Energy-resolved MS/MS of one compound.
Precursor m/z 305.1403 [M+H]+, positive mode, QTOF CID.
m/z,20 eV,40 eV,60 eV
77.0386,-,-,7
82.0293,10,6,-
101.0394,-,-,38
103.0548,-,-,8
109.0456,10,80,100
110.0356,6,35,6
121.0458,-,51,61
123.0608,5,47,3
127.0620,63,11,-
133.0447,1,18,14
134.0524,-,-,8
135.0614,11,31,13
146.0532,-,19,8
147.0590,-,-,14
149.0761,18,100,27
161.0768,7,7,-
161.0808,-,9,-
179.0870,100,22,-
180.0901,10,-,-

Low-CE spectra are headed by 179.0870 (C11H12FO+); high-CE spectra are headed by 109.0456 (C7H6F+).
Question: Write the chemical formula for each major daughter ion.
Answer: 179.0870 C11H12FO+, 149.0761 C10H10F+, 146.0532 C10H7F+, 135.0614 C9H8F+, 133.0447 C9H6F+, 127.0620 C4H7N4O+, 123.0608 C8H8F+, 121.0458 C8H6F+
Question: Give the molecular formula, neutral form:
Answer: C15H17FN4O2
Question: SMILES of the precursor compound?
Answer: Cn1cc(C(=O)NC2(c3ccc(F)cc3)CCOCC2)nn1
Question: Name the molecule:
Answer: N-[4-(4-fluorophenyl)oxan-4-yl]-1-methyl-1H-1,2,3-triazole-4-carboxamide
